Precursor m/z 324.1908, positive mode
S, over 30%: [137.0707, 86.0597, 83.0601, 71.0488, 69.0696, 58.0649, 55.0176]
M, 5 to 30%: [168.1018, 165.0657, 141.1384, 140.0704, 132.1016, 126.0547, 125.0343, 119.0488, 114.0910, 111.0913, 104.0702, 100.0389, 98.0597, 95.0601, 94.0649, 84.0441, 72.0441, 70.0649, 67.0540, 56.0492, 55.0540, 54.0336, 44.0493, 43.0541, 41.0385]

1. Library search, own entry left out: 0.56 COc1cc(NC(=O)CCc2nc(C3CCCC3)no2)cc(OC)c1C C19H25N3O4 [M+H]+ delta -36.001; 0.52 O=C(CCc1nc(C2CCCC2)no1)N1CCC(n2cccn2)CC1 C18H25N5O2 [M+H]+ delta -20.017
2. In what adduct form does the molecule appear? [M+H]+
3. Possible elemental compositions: C10H26N7O3P (+0.2 ppm), C9H22FN9O3 (+1.7 ppm), C16H25N3O4 (-3.0 ppm), C16H31ClFNS (-4.5 ppm); 10 CHNOPSFCl formulas within 5 ppm
4. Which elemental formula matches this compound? C16H25N3O4
5. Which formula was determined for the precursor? C16H26N3O4+
6. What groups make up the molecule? amide, alcohol, morpholine
7. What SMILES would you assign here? O=C(CCc1nc(C2CCCC2)no1)N1CCOCC1CCO
8. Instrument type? Orbitrap ID-X
9. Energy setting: NCE 60%
